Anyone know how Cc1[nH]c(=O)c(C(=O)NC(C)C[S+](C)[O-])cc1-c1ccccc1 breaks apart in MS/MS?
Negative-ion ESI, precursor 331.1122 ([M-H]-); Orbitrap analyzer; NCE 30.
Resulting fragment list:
low (0-5%): 184.076. mid (5-30%): 41.998, 227.082, 254.105, 331.112. high (30-100%): 253.098, 267.113, 316.088.
